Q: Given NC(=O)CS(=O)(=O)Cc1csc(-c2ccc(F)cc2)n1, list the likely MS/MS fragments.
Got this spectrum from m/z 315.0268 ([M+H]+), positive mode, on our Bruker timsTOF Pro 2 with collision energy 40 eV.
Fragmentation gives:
70.9956 17
122.0406 23
165.0178 6
192.0284 100 C10H7FNS+
206.0442 3
